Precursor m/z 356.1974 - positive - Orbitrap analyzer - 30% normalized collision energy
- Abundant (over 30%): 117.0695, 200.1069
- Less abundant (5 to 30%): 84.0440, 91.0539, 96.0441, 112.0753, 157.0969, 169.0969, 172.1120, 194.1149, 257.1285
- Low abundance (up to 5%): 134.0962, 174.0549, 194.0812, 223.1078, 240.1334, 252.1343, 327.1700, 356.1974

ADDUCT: [M+H]+
FORMULA: C20H25N3O3
DIAGNOSTIC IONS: 91.0539 = benzyl/tropylium
SMILES: CC1(C(=O)NC2CC(=O)N(C3CC3c3ccccc3)C2)CCC(=O)NC1
